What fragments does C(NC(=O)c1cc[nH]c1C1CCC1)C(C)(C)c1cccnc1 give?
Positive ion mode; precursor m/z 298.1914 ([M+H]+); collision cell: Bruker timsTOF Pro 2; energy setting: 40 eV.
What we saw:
80.0502 = 31 (C5H6N+) | 92.0505 = 48 (C6H6N+) | 94.0658 = 48 (C6H8N+) | 106.0658 = 33 (C7H8N+) | 119.0735 = 7 (C8H9N+) | 120.0452 = 100 (C7H6NO+) | 120.0814 = 45 (C8H10N+) | 121.0890 = 74 (C8H11N+) | 122.0965 = 25 (C8H12N+) | 134.0970 = 34 (C9H12N+) | 137.0714 = 9 (C7H9N2O+) | 148.0764 = 36 (C9H10NO+) | 151.1237 = 43 (C9H15N2+) | 177.1030 = 46 (C10H13N2O+) | 270.1611 = 58 (C16H20N3O+)
CCS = 175.1
